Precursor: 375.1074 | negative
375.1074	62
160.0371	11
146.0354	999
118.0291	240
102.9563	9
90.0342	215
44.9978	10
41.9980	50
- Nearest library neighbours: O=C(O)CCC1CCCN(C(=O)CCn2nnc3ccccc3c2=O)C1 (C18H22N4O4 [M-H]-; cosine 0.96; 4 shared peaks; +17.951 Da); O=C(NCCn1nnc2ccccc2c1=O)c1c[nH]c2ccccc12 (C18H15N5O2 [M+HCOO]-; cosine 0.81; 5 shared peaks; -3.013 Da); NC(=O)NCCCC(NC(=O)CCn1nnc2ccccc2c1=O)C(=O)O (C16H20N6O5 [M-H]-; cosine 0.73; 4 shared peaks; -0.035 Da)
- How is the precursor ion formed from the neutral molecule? [M-H]-
- Elemental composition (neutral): C18H15F3N4O2
- Ring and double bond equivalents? 12
- Resolved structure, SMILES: O=C(CCCn1nnc2ccccc2c1=O)Nc1ccc(C(F)(F)F)cc1
- Instrument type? Orbitrap ID-X
- Collision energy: NCE 15/20/60 merged
